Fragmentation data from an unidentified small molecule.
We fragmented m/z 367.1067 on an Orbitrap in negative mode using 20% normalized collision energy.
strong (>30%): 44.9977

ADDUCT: [M+HCOO]-
FORMULA: C16H19ClN2O3
SMILES: CNC(=O)C1CN(C(=O)c2c(Cl)cccc2OCC2CC2)C1
